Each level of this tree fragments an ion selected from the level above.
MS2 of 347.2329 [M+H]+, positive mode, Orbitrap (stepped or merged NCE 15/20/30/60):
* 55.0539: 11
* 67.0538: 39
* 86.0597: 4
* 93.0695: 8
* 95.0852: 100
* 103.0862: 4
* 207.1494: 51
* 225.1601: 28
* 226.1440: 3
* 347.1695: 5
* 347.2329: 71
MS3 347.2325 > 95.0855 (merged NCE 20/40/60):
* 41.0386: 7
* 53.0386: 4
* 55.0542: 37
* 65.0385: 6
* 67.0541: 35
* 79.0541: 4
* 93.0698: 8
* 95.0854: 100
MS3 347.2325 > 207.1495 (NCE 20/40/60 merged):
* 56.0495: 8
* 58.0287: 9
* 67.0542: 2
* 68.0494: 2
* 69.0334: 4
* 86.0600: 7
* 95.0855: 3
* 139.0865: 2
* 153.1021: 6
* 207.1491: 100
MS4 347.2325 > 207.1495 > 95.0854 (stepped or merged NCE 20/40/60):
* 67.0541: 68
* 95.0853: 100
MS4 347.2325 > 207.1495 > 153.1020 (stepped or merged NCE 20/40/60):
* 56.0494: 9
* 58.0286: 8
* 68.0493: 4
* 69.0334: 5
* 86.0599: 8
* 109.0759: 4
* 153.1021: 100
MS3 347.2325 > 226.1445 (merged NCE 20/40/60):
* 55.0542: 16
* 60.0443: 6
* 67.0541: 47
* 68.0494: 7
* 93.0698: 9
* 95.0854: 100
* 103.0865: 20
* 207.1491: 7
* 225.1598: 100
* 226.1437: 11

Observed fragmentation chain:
C20H31N2O3+ -(C13H20N2O3)-> C7H11+
C20H31N2O3+ -(C8H12O2)-> C12H19N2O+ -(C5H8N2O)-> C7H11+
C20H31N2O3+ -(C8H12O2)-> C12H19N2O+ -(C4H6)-> C8H13N2O+
1. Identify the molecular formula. C20H30N2O3
2. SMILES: O=C(NC1COCC1NC(=O)C1CCC=CCC1)C1CCC=CCC1
